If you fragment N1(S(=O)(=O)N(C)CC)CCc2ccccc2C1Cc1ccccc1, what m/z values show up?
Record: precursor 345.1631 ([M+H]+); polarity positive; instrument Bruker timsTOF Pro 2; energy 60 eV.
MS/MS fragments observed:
Big peaks [>30%]: 91.0548 [C7H7+]. Mid-size peaks [5-30%]: 128.0627 [C10H8+]; 129.0701 [C10H9+]. Small peaks [<5%]: 65.0396; 115.0547 [C9H7+]; 127.0550 [C10H7+]; 130.0671; 132.0813 [C9H10N+]; 178.0784 [C14H10+]; 191.0862 [C15H11+].
